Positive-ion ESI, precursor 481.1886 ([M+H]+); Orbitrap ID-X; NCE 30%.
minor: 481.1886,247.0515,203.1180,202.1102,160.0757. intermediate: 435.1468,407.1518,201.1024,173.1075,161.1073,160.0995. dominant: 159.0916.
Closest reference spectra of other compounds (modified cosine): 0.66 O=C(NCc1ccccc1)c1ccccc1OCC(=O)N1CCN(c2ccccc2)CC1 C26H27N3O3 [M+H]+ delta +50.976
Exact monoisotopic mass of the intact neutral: 480.1809
Possible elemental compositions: C18H31ClFN6O4P (-0.8 ppm), C25H25FN4O5 (+0.9 ppm), C18H31F3O11 (-1.1 ppm), C26H26F2N4OS (+3.7 ppm), C24H28F3N2O3P (+4.9 ppm); 150 CHNOPSFCl formulas within 5 ppm
Formula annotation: C25H25FN4O5
Product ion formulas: 407.1518 C22H20FN4O3+, 201.1024 C12H13N2O+, 159.0916 C10H11N2+
Functional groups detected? ester; amide; aniline nitrogen; benzene ring; piperazine; aryl fluoride
Structure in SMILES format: CCOC(=O)c1nn(-c2ccc(F)cc2)c(=O)cc1OCC(=O)N1CCN(c2ccccc2)CC1
